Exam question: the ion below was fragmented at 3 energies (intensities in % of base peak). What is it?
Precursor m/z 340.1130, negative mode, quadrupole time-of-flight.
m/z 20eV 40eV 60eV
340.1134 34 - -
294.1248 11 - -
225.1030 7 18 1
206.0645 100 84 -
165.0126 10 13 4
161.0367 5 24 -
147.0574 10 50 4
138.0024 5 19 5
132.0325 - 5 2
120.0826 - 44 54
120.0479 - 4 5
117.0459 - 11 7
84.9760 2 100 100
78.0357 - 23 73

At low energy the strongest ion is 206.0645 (C11H12NOS-), but at high energy 84.9760 (C3HOS-) outgrows it.
Adduct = [M-H]-
Fragments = 294.1248 C17H16N3O2-; 206.0645 C11H12NOS-; 165.0126 C7H5N2OS-; 161.0367 C8H5N2O2-; 147.0574 C8H7N2O-; 120.0826 C8H10N-; 117.0459 C7H5N2-; 84.9760 C3HOS-
Formula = C18H19N3O2S
Smiles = N1(C(=O)c2cccnc2)CSCC1C(=O)Nc1ccc(C)cc1C
